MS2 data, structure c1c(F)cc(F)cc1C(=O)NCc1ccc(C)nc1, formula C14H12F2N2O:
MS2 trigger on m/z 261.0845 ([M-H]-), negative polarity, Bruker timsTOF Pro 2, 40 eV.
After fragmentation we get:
# Peak m/z,RelativeIntensity,Annotation
73.009,14,
93.015,100,C6H2F-
113.021,61,C6H3F2-
